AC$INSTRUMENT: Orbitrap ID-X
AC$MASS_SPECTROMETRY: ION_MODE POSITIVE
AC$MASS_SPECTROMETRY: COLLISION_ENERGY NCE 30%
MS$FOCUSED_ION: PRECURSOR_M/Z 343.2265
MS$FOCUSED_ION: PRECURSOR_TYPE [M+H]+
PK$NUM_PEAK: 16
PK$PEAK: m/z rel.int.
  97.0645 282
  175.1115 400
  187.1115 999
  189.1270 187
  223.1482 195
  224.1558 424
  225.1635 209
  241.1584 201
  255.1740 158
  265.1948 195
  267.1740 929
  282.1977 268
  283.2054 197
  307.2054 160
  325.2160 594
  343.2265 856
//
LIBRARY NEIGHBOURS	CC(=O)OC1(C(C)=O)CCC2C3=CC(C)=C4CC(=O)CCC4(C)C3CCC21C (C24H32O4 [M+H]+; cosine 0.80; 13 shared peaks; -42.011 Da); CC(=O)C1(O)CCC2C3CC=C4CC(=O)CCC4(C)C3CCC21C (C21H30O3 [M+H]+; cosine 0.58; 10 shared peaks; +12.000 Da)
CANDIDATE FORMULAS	C22H30O3 (-0.8 ppm), C16H31N4O2P (+2.2 ppm), C17H30F4O2 (+3.0 ppm), C15H27FN6O2 (+3.7 ppm); 12 CHNOPSFCl formulas within 5 ppm
FORMULA	C22H30O3
FRAGMENTS	325.2160 C22H29O2+; 267.1740 C19H23O+; 224.1558 C17H20+; 187.1115 C13H15O+; 175.1115 C12H15O+
RDBE	8
SMILES	CC(=O)C1(O)CCC2C3C=C(C)C4=CC(=O)CCC4(C)C3CCC21C
NAME	megestrol
